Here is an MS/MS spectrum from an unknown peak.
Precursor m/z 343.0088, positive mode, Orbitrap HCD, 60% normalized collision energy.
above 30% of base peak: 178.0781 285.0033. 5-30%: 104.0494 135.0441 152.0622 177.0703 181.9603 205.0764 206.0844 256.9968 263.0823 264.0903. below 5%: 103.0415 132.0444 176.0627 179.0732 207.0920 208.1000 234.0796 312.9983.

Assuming [M+H]+, what neutral mass results? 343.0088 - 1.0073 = 342.0015 Da.
Elemental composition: C16H11BrN2O2, +3.3 ppm, RDBE 12.
So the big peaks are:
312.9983 C15H10BrN2O+, loss of formaldehyde (CH2O)
285.0033 C14H10BrN2+, loss of C2H2O2
264.0903 C16H12N2O2+, loss of a bromine radical (Br)
263.0823 C16H11N2O2+, loss of hydrogen bromide (BrH)
234.0796 C15H10N2O+, loss of CH2BrO
206.0844 C14H10N2+, loss of C2H2BrO2
205.0764 C14H9N2+, loss of C2H3BrO2
Give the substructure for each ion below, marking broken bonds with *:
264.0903 *c1cccc(-c2cc(-c3ccc4c(c3)OCO4)[nH]n2)c1
263.0823 *c1cccc(-c2cc(-c3ccc4c(c3)OCO4)[nH]n2)c1
Answer: C16H11BrN2O2, c1c(-c2cccc(Br)c2)n[nH]c1-c1ccc2c(c1)OCO2
